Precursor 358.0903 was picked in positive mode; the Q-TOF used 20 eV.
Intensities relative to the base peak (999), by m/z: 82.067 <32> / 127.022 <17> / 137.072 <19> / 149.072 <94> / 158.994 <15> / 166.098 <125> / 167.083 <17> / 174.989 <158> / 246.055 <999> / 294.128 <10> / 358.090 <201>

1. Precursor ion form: [M+H]+
2. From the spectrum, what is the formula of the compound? C14H19N3O4S2
3. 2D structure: Cc1noc(C2CCC(CNS(=O)(=O)c3cc(C)c(C)s3)O2)n1
4. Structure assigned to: 4,5-dimethyl-N-{[(2R,5S)-5-(3-methyl-1,2,4-oxadiazol-5-yl)oxolan-2-yl]methyl}thiophene-2-sulfonamide
